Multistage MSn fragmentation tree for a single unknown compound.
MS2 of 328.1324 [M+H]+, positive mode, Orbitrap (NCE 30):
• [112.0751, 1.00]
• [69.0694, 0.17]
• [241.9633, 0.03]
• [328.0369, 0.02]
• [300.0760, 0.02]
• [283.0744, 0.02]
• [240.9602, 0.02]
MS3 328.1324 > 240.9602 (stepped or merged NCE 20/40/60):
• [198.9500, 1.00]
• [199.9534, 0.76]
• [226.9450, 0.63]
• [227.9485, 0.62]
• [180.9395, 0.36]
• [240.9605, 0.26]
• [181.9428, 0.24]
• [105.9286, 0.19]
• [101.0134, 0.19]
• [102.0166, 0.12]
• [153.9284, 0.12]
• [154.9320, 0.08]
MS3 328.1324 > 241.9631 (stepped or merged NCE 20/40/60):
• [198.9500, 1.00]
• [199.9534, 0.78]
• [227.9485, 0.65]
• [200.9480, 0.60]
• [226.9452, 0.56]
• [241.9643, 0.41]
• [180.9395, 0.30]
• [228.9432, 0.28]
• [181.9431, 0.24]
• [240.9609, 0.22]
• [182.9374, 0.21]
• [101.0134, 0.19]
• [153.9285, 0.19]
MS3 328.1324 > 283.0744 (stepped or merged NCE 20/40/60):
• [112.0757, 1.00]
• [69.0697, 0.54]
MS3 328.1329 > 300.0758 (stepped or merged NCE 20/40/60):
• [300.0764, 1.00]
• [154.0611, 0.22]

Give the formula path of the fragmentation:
C14H22N3O4S+ -(C2H7N)-> C12H15N2O4S+
{"formula": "C14H21N3O4S", "smiles": "CN(C)S(=O)(=O)Nc1cccc(OC(=O)N2CCCCC2)c1"}
